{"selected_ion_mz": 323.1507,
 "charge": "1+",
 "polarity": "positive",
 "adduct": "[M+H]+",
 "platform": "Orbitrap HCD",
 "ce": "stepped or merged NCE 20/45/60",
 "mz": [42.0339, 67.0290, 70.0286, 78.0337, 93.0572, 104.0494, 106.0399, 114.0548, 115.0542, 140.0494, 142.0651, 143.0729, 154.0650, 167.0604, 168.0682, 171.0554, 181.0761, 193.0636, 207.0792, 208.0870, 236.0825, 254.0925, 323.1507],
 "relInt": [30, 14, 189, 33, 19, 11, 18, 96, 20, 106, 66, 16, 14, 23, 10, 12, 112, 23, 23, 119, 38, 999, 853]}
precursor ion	C18H19N4O2+
fragments	236.0825 C14H10N3O+, 208.0870 C13H10N3+, 114.0548 C5H8NO2+, 78.0337 C5H4N+, 70.0286 C3H4NO+
formula	C18H18N4O2
smiles	Cc1cc(-c2ccccc2)nc2cc(C(=O)N3CCOCC3)nn12
